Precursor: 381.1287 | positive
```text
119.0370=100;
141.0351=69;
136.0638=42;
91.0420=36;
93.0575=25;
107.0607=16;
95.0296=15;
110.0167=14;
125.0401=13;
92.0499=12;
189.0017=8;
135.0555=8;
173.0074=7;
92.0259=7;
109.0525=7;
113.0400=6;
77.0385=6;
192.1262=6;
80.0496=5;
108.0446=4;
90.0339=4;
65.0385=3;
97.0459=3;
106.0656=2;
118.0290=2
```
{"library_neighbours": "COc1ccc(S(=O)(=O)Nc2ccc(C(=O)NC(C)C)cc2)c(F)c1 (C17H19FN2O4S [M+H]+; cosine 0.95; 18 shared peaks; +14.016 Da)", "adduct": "[M+H]+", "neutral_mass": "380.1206", "candidate_formulas": "C18H21FN2O4S (+2.1 ppm), C13H16N8O6 (+5.6 ppm), C14H17FN8O2S (+9.2 ppm); 144 CHNOPSFCl formulas within 10 ppm", "formula": "C18H21FN2O4S", "precursor_ion": "C18H22FN2O4S+", "fragments": "119.0370 C7H5NO+; 93.0575 C6H7N+; 91.0420 C6H5N+", "smiles": "COc1ccc(S(=O)(=O)Nc2ccc(C(=O)NCC(C)C)cc2)c(F)c1", "name": "4-(2-fluoro-4-methoxybenzenesulfonamido)-N-(2-methylpropyl)benzamide", "instrument": "Bruker timsTOF Pro 2", "collision_energy": "60 eV", "ccs": "197.4"}
